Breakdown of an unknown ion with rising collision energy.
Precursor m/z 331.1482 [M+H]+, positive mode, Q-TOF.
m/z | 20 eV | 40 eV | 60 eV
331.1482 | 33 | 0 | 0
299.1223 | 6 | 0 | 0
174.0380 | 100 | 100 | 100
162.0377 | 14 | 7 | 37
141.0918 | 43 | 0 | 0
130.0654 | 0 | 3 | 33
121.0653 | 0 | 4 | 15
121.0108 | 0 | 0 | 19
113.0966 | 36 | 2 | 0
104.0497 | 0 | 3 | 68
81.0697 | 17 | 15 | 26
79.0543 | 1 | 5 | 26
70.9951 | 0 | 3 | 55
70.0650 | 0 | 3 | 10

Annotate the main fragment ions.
174.0380 C10H8NS+, 162.0377 C9H8NS+, 141.0918 C8H13O2+, 121.0653 C8H9O+, 113.0966 C7H13O+, 104.0497 C7H6N+, 81.0697 C6H9+, 79.0543 C6H7+
Deduce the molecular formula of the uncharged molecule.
C18H22N2O2S
What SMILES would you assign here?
COCCC1(C(=O)NCc2cnc(-c3ccccc3)s2)CCC1
What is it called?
1-(2-methoxyethyl)-N-[(2-phenyl-1,3-thiazol-5-yl)methyl]cyclobutane-1-carboxamide
